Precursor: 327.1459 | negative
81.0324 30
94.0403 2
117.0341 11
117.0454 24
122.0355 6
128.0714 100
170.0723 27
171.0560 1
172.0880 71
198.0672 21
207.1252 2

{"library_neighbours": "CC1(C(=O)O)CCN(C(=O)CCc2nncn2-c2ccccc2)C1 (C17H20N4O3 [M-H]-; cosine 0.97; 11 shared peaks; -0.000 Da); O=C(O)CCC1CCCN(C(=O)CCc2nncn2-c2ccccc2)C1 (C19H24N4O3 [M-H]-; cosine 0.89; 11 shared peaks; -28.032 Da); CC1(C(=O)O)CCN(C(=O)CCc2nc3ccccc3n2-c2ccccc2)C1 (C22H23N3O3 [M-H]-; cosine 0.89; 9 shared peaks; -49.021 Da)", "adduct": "[M-H]-", "neutral_mass": "328.1535", "formula": "C17H20N4O3", "groups": "carboxylic acid, amide, benzene ring, piperidine", "smiles": "O=C(O)C1CCCN(C(=O)CCc2nncn2-c2ccccc2)C1", "instrument": "Bruker timsTOF Pro 2", "collision_energy": "40 eV", "ccs": "187.8"}
